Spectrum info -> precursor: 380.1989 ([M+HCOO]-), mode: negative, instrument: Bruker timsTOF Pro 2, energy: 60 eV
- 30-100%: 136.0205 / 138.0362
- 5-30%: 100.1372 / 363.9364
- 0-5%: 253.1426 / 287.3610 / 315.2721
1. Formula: C18H26FN3O2
2. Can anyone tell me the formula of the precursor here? C19H27FN3O4-
3. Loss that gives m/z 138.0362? C12H22N2O3
4. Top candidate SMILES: CN1CCCC1CNC(=O)NC1CC(C)(C)Oc2cc(F)ccc21
